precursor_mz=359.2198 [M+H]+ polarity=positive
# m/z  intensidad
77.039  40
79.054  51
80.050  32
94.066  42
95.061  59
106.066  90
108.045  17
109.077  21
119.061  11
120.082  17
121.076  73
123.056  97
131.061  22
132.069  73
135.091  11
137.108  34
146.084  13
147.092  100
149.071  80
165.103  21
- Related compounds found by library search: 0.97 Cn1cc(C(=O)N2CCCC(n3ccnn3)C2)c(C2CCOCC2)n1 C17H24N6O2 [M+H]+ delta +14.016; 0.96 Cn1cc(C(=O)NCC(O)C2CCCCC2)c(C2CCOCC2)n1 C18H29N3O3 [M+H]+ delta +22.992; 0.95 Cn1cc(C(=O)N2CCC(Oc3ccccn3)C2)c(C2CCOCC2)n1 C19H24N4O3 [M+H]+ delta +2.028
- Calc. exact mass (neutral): 358.2117
- Formulas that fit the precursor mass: C20H29F3O2 (+1.6 ppm), C17H30F4O3 (-1.6 ppm), C18H26N6O2 (+2.2 ppm), C16H31N4O3P (-2.4 ppm), C18H28F6 (+8.4 ppm); 40 CHNOPSFCl formulas within 10 ppm
- Deduce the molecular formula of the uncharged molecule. C18H26N6O2
- Deduced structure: Cn1cc(C(=O)N2CCCC(Cn3ccnn3)C2)c(C2CCOCC2)n1
- Give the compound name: 1-[1-methyl-3-(oxan-4-yl)-1H-pyrazole-4-carbonyl]-3-[(1H-1,2,3-triazol-1-yl)methyl]piperidine
- MS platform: Bruker timsTOF Pro 2
- CE: 60 eV
- CCS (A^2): 179.4
